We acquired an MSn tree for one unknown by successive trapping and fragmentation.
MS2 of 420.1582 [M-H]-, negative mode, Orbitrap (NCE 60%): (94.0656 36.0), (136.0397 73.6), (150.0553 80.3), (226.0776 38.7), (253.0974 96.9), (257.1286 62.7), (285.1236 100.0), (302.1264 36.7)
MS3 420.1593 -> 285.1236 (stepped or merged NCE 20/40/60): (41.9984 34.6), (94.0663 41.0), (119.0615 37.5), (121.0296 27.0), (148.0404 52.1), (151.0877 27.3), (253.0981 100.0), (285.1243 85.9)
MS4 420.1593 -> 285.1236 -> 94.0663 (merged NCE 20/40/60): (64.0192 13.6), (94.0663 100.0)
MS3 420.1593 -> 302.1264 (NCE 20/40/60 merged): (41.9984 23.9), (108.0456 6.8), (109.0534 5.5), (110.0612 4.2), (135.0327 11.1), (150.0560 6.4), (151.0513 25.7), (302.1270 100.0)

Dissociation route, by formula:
C20H26N3O5S- -(C4H9NO2S)-> C16H17N2O3- -(C10H9NO3)-> C6H8N-
Give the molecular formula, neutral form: C20H27N3O5S. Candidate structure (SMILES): COc1ccc(OC)c(CNC(=O)c2[nH]c(C)c(S(=O)(=O)N3CCCC3)c2C)c1. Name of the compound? N-[(2,5-DIMETHOXYPHENYL)METHYL]-3,5-DIMETHYL-4-(PYRROLIDINE-1-SULFONYL)-1H-PYRROLE-2-CARBOXAMIDE.
